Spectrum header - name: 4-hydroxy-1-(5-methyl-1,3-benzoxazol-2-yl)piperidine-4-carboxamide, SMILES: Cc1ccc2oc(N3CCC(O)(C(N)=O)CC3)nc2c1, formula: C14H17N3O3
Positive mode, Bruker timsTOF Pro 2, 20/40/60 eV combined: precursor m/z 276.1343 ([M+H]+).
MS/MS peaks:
91.055[2.7]
98.061[5.0]
107.050[3.3]
133.053[2.2]
149.072[16.1]
161.072[52.5]
211.087[3.3]
229.098[8.7]
231.114[16.1]
276.136[100.0]
